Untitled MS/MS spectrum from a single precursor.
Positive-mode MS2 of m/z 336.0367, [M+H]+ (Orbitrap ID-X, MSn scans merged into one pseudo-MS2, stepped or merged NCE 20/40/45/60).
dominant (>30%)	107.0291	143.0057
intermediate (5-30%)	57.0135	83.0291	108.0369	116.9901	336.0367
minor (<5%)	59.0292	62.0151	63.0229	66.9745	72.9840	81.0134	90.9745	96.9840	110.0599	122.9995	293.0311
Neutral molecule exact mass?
335.0295
Parent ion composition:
C15H12ClFN3OS+
What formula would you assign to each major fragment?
143.0057 C7H5ClF+, 108.0369 C7H5F+, 107.0291 C7H4F+
Determine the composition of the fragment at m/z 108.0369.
C7H5F+
Going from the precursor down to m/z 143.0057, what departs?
C8H7N3OS
So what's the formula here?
C15H11ClFN3OS
Please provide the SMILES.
Cc1cccn2c(=O)nc(SCc3c(F)cccc3Cl)nc12
